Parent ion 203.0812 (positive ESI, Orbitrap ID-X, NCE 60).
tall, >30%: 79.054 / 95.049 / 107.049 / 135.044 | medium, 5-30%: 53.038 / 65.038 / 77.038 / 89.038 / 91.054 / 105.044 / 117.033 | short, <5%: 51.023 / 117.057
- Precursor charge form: [M+H]+
- Give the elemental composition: C11H10N2O2
- Which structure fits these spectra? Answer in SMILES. O=C(O)c1cccc(Cn2cccn2)c1
